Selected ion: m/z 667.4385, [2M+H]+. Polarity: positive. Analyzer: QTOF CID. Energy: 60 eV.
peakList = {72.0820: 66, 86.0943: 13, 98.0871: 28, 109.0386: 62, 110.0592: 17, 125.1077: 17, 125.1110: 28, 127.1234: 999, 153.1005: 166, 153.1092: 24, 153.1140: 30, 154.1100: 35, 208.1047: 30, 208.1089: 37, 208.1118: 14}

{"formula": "C17H27N5O2", "smiles": "CC(C)C(NC(=O)N1CCN(C2CC2)CC1)c1nc(C2CC2)no1", "name": "4-cyclopropyl-N-[1-(3-cyclopropyl-1,2,4-oxadiazol-5-yl)-2-methylpropyl]piperazine-1-carboxamide"}
